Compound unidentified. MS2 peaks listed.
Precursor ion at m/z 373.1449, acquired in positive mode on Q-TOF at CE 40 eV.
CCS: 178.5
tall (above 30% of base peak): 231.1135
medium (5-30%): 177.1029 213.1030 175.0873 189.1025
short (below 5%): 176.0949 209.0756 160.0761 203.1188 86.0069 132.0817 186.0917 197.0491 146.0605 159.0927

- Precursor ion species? [M+H]+
- Note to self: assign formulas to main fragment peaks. 231.1135 C13H15N2O2+; 213.1030 C13H13N2O+; 177.1029 C10H13N2O+
- Write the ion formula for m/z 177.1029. C10H13N2O+
- what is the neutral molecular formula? C17H20N6O2S
- Assigned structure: O=C(CCSc1nnnn1C1CC1)Nc1ccc(N2CCCC2=O)cc1
